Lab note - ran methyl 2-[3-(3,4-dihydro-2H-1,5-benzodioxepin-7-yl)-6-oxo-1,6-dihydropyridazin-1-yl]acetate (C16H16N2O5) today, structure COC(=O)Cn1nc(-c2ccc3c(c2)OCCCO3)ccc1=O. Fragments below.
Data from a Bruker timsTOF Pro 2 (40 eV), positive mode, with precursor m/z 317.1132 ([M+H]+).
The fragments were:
143.061   177 C9H7N2+; 171.056   744 C10H7N2O+; 187.051   275 C10H7N2O2+; 188.055   261; 199.051   778 C11H7N2O2+; 201.057   447; 216.053   188 C11H8N2O3+; 229.080   1000; 257.093   780 C14H13N2O3+
